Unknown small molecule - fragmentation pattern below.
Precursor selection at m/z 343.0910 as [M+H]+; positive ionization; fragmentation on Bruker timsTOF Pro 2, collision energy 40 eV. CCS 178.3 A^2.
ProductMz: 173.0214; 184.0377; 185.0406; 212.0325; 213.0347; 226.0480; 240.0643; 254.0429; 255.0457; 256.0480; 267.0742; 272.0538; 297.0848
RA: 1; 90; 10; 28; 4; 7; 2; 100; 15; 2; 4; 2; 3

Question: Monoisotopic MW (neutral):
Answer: 342.0827
Question: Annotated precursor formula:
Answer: C15H14F3N2O4+
Question: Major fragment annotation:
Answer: 267.0742 C13H10F3N2O+, 254.0429 C12H7F3NO2+, 226.0480 C11H7F3NO+, 212.0325 C10H5F3NO+, 184.0377 C9H5F3N+
Question: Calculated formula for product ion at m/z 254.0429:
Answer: C12H7F3NO2+
Question: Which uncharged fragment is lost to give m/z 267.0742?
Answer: C2H4O3
Question: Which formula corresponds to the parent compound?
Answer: C15H13F3N2O4
Question: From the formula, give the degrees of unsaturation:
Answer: 9
Question: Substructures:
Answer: ester; amide; methoxy; benzene ring; trifluoromethyl
Question: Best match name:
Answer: methyl 2-({5-methyl-2-[3-(trifluoromethyl)phenyl]-1,3-oxazol-4-yl}formamido)acetate
Question: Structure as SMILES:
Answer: COC(=O)CNC(=O)c1nc(-c2cccc(C(F)(F)F)c2)oc1C
